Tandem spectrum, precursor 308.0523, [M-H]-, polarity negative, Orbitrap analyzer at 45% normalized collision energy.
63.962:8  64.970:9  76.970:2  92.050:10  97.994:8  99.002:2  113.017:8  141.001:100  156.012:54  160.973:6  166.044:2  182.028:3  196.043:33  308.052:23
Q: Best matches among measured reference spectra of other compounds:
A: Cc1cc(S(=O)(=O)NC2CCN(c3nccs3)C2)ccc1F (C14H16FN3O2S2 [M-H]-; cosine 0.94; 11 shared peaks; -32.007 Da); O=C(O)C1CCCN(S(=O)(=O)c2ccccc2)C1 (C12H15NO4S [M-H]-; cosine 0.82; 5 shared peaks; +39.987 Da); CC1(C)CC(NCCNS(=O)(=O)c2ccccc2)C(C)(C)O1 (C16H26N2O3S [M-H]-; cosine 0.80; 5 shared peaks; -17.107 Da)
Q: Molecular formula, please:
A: C13H15N3O2S2
Q: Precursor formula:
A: C13H14N3O2S2-
Q: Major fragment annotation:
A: 196.043 C9H10NO2S-; 156.012 C6H6NO2S-; 141.001 C6H5O2S-; 97.994 C3H2N2S-; 64.970 HO2S-
Q: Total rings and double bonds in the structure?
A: 8
Q: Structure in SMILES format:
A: O=S(=O)(NC1CCN(c2nccs2)C1)c1ccccc1
